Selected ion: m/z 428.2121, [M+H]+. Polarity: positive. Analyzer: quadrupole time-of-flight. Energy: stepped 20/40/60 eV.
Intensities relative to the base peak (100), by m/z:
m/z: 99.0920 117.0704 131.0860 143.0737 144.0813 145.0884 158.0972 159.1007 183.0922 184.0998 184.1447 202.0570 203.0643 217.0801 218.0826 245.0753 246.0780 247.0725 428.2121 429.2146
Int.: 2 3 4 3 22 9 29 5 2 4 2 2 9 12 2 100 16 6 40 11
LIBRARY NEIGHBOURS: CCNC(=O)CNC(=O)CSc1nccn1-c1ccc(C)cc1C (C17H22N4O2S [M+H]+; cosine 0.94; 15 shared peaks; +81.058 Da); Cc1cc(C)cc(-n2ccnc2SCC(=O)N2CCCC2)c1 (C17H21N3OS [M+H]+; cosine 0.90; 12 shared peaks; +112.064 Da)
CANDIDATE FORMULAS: C22H29N5O2S (+1.5 ppm), C24H30ClN3O2 (+5.1 ppm), C16H34FN5O3S2 (-9.1 ppm); 101 CHNOPSFCl formulas within 10 ppm
FORMULA: C22H29N5O2S
RDBE: 11
SMILES: Cc1ccc(C)c(-n2ccnc2SCC(=O)N2CCN(CC(=O)NC3CC3)CC2)c1
